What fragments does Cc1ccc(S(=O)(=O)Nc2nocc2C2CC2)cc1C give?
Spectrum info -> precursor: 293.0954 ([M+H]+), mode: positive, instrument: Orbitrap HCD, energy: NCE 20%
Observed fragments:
m/z	I %
79.054	4
95.060	70
96.068	4
105.070	29
107.085	3
108.044	12
120.081	4
123.080	100
124.063	12
133.076	66
152.053	5
153.037	4
168.048	3
169.032	50
205.080	2
276.054	5
293.096	49
